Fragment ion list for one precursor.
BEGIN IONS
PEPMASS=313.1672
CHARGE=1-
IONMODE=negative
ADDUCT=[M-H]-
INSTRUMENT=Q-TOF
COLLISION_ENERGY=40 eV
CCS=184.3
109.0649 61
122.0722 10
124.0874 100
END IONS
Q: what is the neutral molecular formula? C17H22N4O2. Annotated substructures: urea, benzene ring, pyrazole. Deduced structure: CCc1cc(NC(=O)NC2CCOC2c2ccccc2)n(C)n1.
